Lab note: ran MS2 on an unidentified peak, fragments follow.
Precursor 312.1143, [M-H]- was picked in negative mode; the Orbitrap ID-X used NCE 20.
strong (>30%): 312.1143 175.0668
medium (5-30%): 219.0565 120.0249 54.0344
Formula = C17H16FN3O2
Smiles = Cn1nc(-c2ccc(F)cc2)cc1C(=O)NCCc1ccoc1
